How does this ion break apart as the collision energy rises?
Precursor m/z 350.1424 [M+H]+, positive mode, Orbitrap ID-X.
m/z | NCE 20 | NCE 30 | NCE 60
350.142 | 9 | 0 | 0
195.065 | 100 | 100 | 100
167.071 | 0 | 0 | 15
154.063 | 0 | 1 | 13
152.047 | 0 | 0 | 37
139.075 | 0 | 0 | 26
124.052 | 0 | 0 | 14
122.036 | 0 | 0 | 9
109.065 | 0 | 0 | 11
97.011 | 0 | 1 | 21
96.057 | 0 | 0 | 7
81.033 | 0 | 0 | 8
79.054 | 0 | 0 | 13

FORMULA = C18H23NO4S
SMILES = COc1cc(C(=O)NCC(C)(C)c2ccsc2)cc(OC)c1OC
NAME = 3,4,5-trimethoxy-N-[2-methyl-2-(thiophen-3-yl)propyl]benzamide
